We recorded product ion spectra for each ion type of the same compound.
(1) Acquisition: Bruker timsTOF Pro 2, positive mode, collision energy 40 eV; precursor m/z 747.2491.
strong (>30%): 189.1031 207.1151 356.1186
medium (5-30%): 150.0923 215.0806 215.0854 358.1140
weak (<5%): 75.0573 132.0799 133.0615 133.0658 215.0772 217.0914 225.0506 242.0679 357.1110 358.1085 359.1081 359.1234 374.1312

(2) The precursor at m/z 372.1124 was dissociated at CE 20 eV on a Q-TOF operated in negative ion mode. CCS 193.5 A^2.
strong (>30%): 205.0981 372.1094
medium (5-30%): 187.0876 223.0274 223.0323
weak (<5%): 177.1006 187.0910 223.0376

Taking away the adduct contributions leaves 373.1209 from 747.2491 as [2M+H]+, 373.1197 from 372.1124 as [M-H]-.
Elemental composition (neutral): C19H20ClN3O3
Top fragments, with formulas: from the [2M+H]+ precursor, 189.1031 C11H13N2O+, 150.0923 C9H12NO+, 133.0658 C9H9O+, 75.0573 C2H7N2O+
Canonical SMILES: O=C(CNC(=O)NCc1ccc(Cl)cc1)NC1c2ccccc2CC1O
